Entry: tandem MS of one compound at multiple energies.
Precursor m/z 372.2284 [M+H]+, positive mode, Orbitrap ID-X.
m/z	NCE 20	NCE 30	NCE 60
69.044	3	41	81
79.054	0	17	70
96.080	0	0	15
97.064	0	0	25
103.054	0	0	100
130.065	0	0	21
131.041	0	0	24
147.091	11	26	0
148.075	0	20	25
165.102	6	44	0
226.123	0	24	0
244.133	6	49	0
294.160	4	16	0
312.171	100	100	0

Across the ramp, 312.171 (C18H22N3O2+) is the base peak at the low end and 103.054 (C8H7+) at the high end.
1. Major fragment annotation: 312.171 C18H22N3O2+, 294.160 C18H20N3O+, 244.133 C15H18NO2+, 226.123 C15H16NO+, 165.102 C9H13N2O+, 148.075 C9H10NO+, 147.091 C9H11N2+, 130.065 C9H8N+
2. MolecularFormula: C21H29N3O3
3. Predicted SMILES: CC(C)OCc1ccccc1CC(=O)NC1CC(Cn2cccn2)CC1O
